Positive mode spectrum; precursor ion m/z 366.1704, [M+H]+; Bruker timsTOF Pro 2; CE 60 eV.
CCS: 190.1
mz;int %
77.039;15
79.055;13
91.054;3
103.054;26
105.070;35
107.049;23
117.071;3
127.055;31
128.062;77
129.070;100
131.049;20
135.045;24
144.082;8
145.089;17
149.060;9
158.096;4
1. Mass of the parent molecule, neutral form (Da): 365.1627
2. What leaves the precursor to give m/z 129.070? C12H15NO4
3. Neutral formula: C22H23NO4
4. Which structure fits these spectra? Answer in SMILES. O=C(O)c1ccc(CCC(=O)N2CCOC3(CCc4ccccc43)C2)cc1
